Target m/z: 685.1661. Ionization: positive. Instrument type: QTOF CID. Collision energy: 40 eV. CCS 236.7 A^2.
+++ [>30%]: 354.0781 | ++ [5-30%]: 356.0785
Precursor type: [2M+Na]+. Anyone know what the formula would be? C17H17NO4S. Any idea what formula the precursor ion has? C34H34N2NaO8S2+. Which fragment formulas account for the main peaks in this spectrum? 354.0781 C17H17NNaO4S+.
